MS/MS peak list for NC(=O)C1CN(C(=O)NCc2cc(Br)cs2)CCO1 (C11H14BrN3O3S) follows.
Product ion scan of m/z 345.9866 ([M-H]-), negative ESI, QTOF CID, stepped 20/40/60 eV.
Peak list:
large:
129.0672 [C5H9N2O2-]
medium:
111.0560 [C5H7N2O-]	160.9060 [C4H2BrS-]
small:
78.9192 [Br-]	72.0079 [C2H2NO2-]	74.0249 [C2H4NO2-]	345.9896 [C11H13BrN3O3S-]
Collision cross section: 169.7
